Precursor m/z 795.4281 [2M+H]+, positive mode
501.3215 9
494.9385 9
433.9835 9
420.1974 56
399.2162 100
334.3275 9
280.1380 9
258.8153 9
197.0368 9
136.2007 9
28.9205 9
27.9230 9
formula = C21H27N5O3
instrument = Bruker timsTOF Pro 2
collision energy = 60 eV
ccs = 267.0
